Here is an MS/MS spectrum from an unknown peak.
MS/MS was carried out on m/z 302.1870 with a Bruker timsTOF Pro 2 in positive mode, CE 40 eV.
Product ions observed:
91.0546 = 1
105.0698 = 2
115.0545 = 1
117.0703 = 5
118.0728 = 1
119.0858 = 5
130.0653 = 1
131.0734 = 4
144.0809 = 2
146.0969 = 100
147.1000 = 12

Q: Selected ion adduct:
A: [M+H]+
Q: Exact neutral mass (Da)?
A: 301.1790
Q: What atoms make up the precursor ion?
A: C17H24N3O2+
Q: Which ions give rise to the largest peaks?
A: 146.0969 C10H12N+; 131.0734 C9H9N+; 119.0858 C9H11+; 117.0703 C9H9+
Q: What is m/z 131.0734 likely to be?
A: C9H9N+
Q: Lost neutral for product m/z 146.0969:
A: C7H12N2O2
Q: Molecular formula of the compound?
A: C17H23N3O2
Q: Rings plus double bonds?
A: 8
Q: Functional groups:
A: amide, tertiary amine, benzene ring, piperidine
Q: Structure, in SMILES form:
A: O=C(N)C1CCN(C(=O)CN2CCc3ccccc3C2)CC1
